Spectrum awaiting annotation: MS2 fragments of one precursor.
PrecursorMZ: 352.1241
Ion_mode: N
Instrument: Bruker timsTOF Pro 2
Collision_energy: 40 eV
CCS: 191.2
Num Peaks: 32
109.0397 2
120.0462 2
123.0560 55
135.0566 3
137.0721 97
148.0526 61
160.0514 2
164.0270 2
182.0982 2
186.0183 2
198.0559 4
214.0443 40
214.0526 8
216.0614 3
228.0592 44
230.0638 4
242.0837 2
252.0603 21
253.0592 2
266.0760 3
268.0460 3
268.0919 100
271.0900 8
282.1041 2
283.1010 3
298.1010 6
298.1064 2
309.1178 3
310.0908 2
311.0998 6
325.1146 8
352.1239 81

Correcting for [M-H]-, the parent compound comes out at 352.1241 + 1.0073 = 353.1314 Da.
How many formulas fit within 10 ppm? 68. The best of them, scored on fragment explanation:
C18H19N5OS +1.0 ppm, 99%
C17H21ClFN3O2 +2.1 ppm, 98%
C15H17F2N5O3 +4.1 ppm, 99%
NOTE: C18H19N5OS and C15H17F2N5O3 tie on coverage -> reporting C18H19N5OS (+1.0 ppm, RDBE 12)
Can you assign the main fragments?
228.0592 C12H10N3S-, loss of C6H8N2O
214.0443 C11H8N3S-, loss of C7H10N2O
148.0526 C7H6N3O-, loss of C11H12N2S
137.0721 C7H9N2O-, loss of C11H9N3S
123.0560 C6H7N2O-, loss of C12H11N3S
Formula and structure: C18H19N5OS; Cc1nc(O)c2c(n1)CN(c1ncnc3sc4c(c13)CCC(C)C4)C2
Isomers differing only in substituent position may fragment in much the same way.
